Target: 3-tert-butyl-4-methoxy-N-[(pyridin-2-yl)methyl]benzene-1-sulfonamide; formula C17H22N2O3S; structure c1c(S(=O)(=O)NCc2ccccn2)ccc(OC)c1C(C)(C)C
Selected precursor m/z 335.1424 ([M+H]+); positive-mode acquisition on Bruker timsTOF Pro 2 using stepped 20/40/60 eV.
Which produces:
strong (over 30%) at m/z 171.0231, 335.1430 [C17H23N2O3S+].
medium (5 to 30%) at m/z 77.0388 [C6H5+], 91.0544 [C7H7+], 92.0500 [C6H6N+], 105.0702, 107.0606 [C6H7N2+], 133.0649, 133.1017 [C10H13+].
weak (up to 5%) at m/z 79.0542 [C6H7+], 117.0699 [C9H9+], 227.0740 [C11H15O3S+].
